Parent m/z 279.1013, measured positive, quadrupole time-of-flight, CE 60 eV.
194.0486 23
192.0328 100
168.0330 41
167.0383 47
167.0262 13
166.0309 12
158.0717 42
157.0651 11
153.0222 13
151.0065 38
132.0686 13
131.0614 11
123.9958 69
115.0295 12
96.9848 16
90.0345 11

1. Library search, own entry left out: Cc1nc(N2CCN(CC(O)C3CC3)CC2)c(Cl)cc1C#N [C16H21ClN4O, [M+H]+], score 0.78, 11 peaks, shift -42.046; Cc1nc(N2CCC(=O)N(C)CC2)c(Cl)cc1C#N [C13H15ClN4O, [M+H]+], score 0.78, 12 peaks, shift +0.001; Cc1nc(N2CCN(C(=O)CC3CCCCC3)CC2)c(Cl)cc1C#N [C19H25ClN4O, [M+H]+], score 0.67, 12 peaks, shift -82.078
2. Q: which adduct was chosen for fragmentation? [M+H]+
3. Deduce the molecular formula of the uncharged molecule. C13H15ClN4O
4. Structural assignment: CCN1CCN(c2nc(C)c(C#N)cc2Cl)CC1=O
5. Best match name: 5-chloro-6-(4-ethyl-3-oxopiperazin-1-yl)-2-methylpyridine-3-carbonitrile
